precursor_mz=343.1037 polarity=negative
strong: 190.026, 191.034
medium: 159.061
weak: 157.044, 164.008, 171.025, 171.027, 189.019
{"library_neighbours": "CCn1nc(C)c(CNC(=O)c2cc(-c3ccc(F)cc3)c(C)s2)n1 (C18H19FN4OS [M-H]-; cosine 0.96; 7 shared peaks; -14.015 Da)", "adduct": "[M-H]-", "formula": "C17H17FN4OS", "rdbe": "11", "smiles": "Cc1sc(C(=O)NCc2nnc(C)n2C)cc1-c1ccc(F)cc1", "name": "N-[(4,5-dimethyl-4H-1,2,4-triazol-3-yl)methyl]-4-(4-fluorophenyl)-5-methylthiophene-2-carboxamide", "instrument": "Bruker timsTOF Pro 2", "collision_energy": "40 eV", "ccs": "190.4"}
